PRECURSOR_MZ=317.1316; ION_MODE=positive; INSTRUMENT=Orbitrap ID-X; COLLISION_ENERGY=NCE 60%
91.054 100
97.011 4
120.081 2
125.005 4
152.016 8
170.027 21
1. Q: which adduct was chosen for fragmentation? [M+H]+
2. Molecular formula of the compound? C17H20N2O2S
3. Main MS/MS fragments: 170.027 C7H8NO2S+; 152.016 C7H6NOS+; 91.054 C7H7+
4. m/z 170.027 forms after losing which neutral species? C10H13N
5. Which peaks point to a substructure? 91.054 = benzyl/tropylium
6. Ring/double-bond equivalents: 9
7. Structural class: Organoheterocyclic compounds > Thienopyridines
8. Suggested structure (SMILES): c12sc(N)c(C(=O)OCC)c1CCN(Cc1ccccc1)C2
9. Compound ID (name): Tinoridine
